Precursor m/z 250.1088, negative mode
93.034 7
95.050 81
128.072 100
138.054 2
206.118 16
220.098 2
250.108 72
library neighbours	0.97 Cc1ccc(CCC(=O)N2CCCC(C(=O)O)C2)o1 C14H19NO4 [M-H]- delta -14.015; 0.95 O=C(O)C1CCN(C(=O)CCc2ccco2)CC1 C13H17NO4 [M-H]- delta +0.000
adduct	[M-H]-
candidate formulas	C13H17NO4 (+1.3 ppm), C11H19F2NOS (+2.1 ppm), C8H18ClN5O2 (+4.7 ppm); 9 CHNOPSFCl formulas within 10 ppm
formula	C13H17NO4
fragments	206.118 C12H16NO2-; 128.072 C6H10NO2-; 95.050 C6H7O-
smiles	CC1(C(=O)O)CCN(C(=O)CCc2ccco2)C1
name	1-[3-(furan-2-yl)propanoyl]-3-methylpyrrolidine-3-carboxylic acid
instrument	Bruker timsTOF Pro 2
collision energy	20/40/60 eV combined
ccs	173.8
